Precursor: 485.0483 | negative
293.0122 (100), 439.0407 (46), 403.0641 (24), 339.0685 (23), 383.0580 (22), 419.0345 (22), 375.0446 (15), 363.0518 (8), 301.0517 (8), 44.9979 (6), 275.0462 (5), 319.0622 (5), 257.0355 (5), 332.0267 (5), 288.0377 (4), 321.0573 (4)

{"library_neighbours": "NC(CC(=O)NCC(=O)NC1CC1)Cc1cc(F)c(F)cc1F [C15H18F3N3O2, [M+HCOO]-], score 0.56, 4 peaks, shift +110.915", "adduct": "[M+HCOO]-", "formula": "C18H12ClF3N4O4", "fragments": "439.0407 C18H11ClF3N4O4-; 419.0345 C18H10ClF2N4O4-; 403.0641 C18H10F3N4O4-", "class": "Quinoline carboxylic acids", "smiles": "c1(C(=O)O)cn(-c2nc(N)c(F)cc2F)c2c(Cl)c(N3CC(O)C3)c(F)cc2c1=O", "name": "Delafloxacin", "instrument": "Orbitrap ID-X", "collision_energy": "NCE 15"}
